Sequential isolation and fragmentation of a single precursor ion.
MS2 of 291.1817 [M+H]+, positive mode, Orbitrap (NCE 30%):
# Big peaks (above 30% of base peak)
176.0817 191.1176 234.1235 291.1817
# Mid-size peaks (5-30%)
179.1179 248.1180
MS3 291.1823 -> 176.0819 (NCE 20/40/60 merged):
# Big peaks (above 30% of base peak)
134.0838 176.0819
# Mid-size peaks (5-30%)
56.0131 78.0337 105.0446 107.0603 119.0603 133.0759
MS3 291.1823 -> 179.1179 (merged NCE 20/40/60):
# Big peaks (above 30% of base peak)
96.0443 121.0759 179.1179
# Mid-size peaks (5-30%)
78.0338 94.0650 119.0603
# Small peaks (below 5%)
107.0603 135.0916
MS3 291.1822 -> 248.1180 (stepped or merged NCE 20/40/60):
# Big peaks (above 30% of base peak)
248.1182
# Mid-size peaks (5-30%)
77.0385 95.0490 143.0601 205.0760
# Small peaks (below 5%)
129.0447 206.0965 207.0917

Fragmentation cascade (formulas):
C15H23N4O2+ -(C6H13NO)-> C9H10N3O+
C15H23N4O2+ -(C5H8N2O)-> C10H15N2O+
Q: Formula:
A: C15H22N4O2
Q: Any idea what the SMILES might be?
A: CC1CN(c2ccc(CNC(=O)NC3CC3)cn2)CCO1
